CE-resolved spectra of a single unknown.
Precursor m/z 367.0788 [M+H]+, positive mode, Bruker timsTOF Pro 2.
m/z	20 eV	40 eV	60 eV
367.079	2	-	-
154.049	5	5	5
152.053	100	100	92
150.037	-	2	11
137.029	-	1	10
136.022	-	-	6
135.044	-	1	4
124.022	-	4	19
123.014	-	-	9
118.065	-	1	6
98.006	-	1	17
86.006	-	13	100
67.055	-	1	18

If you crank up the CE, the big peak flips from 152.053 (C8H10NS+) to 86.006 (C3H4NS+).
Fragment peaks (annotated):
152.053 C8H10NS+, 150.037 C8H8NS+, 124.022 C6H6NS+, 98.006 C4H4NS+, 86.006 C3H4NS+, 67.055 C5H7+
What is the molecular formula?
C16H18N2O4S2
Compound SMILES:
O=S(=O)(NC1(c2nccs2)CCCC1)c1ccc2c(c1)OCCO2
